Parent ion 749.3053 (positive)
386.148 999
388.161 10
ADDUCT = [2M+Na]+
FORMULA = C21H21N3O3
FRAGMENTS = 386.148 C21H21N3NaO3+
INSTRUMENT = Bruker timsTOF Pro 2
COLLISION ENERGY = 60 eV
CCS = 270.2
